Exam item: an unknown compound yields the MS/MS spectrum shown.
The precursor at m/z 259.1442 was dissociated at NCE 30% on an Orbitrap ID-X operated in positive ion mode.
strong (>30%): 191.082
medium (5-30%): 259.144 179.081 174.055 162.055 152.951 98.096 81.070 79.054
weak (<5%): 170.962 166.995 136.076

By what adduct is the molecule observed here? [M+H-H2O]+
Composition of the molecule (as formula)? C15H20N2O3
Please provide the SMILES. O=C(NCCC1(O)CCC1)Nc1cccc2c1CCO2
